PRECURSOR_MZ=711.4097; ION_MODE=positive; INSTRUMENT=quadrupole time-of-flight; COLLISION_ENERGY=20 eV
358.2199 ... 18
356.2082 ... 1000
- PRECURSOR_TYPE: [2M+H]+
- Elemental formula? C19H25N5O2
- Can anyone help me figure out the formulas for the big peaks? 356.2082 C19H26N5O2+
